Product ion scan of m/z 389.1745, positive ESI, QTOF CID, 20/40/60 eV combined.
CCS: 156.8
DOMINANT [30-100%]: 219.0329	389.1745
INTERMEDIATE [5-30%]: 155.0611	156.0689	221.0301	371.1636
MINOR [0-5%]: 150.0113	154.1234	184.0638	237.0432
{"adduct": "[M+H]+", "formula": "C20H25ClN4O2", "smiles": "Cc1cc(C(=O)N2CCC3(CC2)COC(CN)C3)nn1-c1ccccc1Cl"}
